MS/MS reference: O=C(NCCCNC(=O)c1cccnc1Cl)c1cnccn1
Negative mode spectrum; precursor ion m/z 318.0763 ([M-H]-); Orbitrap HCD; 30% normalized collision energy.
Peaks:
<pre>
41.998 : 1000
111.995 : 349
205.072 : 259
</pre>
